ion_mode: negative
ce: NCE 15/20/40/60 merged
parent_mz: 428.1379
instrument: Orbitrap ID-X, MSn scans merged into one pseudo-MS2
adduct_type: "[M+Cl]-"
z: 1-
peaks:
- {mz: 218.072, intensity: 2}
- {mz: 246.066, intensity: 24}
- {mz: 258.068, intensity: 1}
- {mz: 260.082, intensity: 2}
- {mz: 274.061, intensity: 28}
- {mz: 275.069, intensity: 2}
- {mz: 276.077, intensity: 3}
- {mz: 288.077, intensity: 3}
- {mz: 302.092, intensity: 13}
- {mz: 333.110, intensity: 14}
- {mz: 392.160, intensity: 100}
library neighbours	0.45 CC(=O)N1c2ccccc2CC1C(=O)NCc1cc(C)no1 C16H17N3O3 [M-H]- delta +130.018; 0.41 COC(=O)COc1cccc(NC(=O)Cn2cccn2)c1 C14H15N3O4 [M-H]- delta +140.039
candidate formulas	C22H23N3O4 (-0.9 ppm), C17H24ClN7O2 (+1.3 ppm), C16H24N7O3P (+1.7 ppm); 45 CHNOPSFCl formulas within 5 ppm
formula	C22H23N3O4
name	Erlotinib
smiles	C#Cc1cccc(Nc2ncnc3cc(OCCOC)c(OCCOC)cc23)c1
